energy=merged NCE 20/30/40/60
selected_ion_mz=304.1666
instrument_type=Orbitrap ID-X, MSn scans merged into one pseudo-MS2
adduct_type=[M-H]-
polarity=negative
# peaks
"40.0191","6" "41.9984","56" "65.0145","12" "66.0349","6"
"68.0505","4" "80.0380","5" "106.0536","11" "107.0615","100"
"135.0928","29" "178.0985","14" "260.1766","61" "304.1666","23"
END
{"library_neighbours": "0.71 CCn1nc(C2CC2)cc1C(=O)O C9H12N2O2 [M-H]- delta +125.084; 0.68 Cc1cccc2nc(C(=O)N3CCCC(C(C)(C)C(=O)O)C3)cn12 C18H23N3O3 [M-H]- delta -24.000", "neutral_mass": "305.1739", "formula": "C16H23N3O3", "precursor_ion": "C16H22N3O3-", "smiles": "CCn1cc(C(=O)N2CCCCC2CC(=O)O)c(C2CC2)n1"}
